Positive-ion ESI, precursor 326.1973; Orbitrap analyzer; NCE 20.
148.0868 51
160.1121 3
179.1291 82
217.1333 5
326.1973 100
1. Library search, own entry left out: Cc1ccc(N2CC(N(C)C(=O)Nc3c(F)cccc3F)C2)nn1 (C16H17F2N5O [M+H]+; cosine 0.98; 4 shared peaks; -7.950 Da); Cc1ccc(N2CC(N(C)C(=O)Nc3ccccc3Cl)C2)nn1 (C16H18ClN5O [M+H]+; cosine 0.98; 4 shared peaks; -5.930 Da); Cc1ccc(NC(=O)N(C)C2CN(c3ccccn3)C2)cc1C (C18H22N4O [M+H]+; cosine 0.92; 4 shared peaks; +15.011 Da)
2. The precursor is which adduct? [M+H]+
3. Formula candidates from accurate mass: C18H31NS2 (+0.7 ppm), C18H23N5O (-0.7 ppm), C10H25ClFN9 (-1.6 ppm), C15H29F2NO2S (+4.0 ppm); 10 CHNOPSFCl formulas within 5 ppm
4. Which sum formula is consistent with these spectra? C18H23N5O
5. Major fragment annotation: 217.1333 C13H17N2O+, 179.1291 C9H15N4+, 148.0868 C8H10N3+
6. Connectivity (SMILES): Cc1cc(C)cc(NC(=O)N(C)C2CN(c3ccc(C)nn3)C2)c1
